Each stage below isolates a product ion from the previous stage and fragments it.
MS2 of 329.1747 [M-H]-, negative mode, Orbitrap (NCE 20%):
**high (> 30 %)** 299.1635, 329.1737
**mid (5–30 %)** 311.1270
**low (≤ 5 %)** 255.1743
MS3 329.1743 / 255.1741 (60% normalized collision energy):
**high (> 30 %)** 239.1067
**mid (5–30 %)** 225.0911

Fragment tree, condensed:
C20H25O4-, minus C2H2O3 gives C18H23O-
formula: C20H26O4
class: Prenol lipids / Terpene lactones
smiles: c1(CCC2(C)C(C)CCC34COC(=O)C3=CC(O)CC42)ccoc1
